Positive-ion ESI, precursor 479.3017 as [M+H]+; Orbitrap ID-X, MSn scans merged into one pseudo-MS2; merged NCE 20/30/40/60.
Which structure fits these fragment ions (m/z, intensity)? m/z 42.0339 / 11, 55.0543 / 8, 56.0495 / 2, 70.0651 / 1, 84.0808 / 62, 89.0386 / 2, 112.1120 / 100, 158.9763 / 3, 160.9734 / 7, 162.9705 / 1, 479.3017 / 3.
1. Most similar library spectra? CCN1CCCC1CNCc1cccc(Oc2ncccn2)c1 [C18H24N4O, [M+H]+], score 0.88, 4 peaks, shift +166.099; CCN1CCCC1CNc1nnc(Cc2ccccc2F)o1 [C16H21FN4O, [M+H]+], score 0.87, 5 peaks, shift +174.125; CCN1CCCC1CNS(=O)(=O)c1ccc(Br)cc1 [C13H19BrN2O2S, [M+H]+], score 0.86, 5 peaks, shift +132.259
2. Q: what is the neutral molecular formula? C28H38N4O3
3. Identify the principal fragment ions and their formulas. 112.1120 C7H14N+; 84.0808 C5H10N+; 42.0339 C2H4N+
4. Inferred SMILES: COc1cc2c(NC3CCN(C)CC3)cc(-c3ccc(C)o3)nc2cc1OCCCN1CCCC1
